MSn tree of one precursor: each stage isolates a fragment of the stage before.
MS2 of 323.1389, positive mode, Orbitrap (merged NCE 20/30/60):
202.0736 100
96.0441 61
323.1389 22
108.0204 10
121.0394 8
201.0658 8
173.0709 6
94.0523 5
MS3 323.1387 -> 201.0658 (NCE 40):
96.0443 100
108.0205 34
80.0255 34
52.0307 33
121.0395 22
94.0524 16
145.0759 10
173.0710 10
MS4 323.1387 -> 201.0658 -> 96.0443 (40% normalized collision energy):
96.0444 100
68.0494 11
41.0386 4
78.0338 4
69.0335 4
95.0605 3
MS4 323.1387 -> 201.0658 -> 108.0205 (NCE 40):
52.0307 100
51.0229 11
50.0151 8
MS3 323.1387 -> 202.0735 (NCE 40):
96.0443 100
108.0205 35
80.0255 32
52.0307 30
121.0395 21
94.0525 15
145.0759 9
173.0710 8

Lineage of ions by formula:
C19H19N2O3+ -(C8H10O)-> C11H9N2O2+ -(C6H3NO)-> C5H6NO+
C19H19N2O3+ -(C8H10O)-> C11H9N2O2+ -(C5H5N2)-> C6H4O2+
C19H19N2O3+ -(C8H9O)-> C11H10N2O2+
Ionized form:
[M+H]+
Suggest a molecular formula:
C19H18N2O3
SMILES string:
Cc1ccc(C)c(OCc2ccc(C(=O)Nc3ccncc3)o2)c1
